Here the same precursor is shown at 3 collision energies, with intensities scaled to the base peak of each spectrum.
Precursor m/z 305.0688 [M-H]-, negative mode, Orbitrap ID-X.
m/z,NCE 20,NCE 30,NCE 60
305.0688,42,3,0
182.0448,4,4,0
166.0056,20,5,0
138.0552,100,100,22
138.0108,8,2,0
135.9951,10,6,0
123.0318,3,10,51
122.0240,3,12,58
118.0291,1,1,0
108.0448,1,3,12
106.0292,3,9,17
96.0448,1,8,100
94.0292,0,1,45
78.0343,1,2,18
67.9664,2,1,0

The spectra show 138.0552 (C7H8NO2-) as the strongest signal at low energy, with 96.0448 (C5H6NO-) taking its place at high energy.
FORMULA: C15H15ClN2O3
SMILES: COc1cn(C)c(C(=O)NCc2ccc(Cl)cc2)cc1=O
